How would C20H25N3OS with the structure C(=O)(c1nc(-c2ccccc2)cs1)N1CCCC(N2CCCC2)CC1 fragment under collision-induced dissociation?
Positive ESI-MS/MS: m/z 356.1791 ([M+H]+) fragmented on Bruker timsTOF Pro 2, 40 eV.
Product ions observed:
BEGIN PEAKS
[81.071,51]
[124.076,34]
[160.022,99]
[162.038,40]
[174.038,26]
[188.017,1000]
[205.043,31]
[217.044,106]
[231.059,106]
[256.080,29]
[285.107,377]
END PEAKS
